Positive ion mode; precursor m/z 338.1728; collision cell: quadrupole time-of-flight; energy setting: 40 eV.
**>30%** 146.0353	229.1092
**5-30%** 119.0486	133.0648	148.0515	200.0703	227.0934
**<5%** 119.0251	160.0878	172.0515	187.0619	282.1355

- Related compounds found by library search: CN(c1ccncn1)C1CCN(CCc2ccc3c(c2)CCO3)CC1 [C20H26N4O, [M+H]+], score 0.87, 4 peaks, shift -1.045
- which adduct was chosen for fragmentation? [M+H]+
- Formulas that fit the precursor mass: C19H22F3NO (+0.5 ppm), C17H19N7O (+1.2 ppm), C16H24ClN5O (-4.2 ppm), C13H27N3O5S (-4.8 ppm); 38 CHNOPSFCl formulas within 10 ppm
- Based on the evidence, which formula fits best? C17H19N7O
- Formula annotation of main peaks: 229.1092 C12H13N4O+, 227.0934 C12H11N4O+, 172.0515 C9H6N3O+, 148.0515 C7H6N3O+, 146.0353 C7H4N3O+
- Assigned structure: O=C(c1ccc2nncn2c1)N1CCCC1Cn1cc(C2CC2)nn1
